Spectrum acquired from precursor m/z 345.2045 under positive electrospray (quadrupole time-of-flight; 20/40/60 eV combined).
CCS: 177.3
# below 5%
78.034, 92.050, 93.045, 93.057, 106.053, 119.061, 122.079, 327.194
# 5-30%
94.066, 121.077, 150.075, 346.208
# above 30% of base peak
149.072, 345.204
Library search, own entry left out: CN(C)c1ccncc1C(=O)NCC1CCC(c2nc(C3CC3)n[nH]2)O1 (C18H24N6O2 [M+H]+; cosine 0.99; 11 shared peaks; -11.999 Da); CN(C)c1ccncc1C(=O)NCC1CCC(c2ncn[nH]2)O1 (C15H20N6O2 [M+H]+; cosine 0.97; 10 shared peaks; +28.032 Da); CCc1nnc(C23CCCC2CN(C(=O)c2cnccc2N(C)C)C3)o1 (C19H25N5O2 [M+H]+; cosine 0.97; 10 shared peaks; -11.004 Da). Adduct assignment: [M+H]+. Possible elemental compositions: C17H24N6O2 (+3.3 ppm), C19H30F2OS (-3.8 ppm), C12H24F4N6O (+7.1 ppm); 37 CHNOPSFCl formulas within 10 ppm. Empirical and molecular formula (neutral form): C17H24N6O2. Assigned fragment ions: 149.072 C8H9N2O+, 121.077 C7H9N2+, 94.066 C6H8N+, 92.050 C6H6N+. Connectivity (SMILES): n1ncn(C)c1C1CC(O)C(CNC(=O)c2cnccc2N(C)C)C1.
